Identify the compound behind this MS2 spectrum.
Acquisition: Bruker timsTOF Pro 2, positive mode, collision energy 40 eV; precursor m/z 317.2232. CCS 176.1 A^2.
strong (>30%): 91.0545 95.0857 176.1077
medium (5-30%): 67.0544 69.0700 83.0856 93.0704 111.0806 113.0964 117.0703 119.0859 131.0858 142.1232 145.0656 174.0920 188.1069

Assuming [M+H]+, subtracting the adduct gives 317.2232 - 1.0073 = 316.2159 Da for the neutral.
At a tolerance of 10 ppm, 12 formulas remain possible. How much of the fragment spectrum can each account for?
C12H28N8S +0.5 ppm, 43%
C19H28N2O2 +2.7 ppm, 100%
C14H29ClN6 +5.4 ppm, 52%
C12H25FN8O +7.6 ppm, 59%
Record: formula C19H28N2O2; mass accuracy +2.7 ppm; RDBE 7; chosen by fragment support.
Fragment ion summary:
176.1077 C11H14NO+, loss of C8H15NO
142.1232 C8H16NO+, loss of C11H13NO
111.0806 C7H11O+, loss of C12H18N2O
95.0857 C7H11+, loss of C12H18N2O2
91.0545 C7H7+, loss of C12H22N2O2; benzyl/tropylium
Which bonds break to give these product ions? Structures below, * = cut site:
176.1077 *C1CC(=O)N(C)C1c1ccccc1
142.1232 *CNC(C)C1CCOCC1
111.0806 *C(C)C1CCOCC1
91.0545 *C(*)c1ccccc1
Answer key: 1-methyl-4-({[1-(oxan-4-yl)ethyl]amino}methyl)-5-phenylpyrrolidin-2-one (C19H28N2O2); SMILES CC(NCC1CC(=O)N(C)C1c1ccccc1)C1CCOCC1
Because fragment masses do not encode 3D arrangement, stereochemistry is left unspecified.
